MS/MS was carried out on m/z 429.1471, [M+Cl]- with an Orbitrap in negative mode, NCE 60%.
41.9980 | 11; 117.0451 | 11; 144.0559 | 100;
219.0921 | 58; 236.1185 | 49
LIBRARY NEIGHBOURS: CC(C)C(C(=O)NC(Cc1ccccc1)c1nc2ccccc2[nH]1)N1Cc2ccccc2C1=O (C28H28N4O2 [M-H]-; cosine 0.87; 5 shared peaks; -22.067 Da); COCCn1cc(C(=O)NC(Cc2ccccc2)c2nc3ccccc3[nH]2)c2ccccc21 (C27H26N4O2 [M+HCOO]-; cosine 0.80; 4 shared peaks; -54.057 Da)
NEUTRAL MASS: 394.1794
CANDIDATE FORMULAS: C10H20F6N10 (+0.1 ppm), C17H32ClN2O4P (-2.8 ppm), C25H22N4O (-4.2 ppm); 51 CHNOPSFCl formulas within 5 ppm
FORMULA: C25H22N4O
SMILES: O=C(Cn1ccc2ccccc21)NC(Cc1ccccc1)c1nc2ccccc2[nH]1
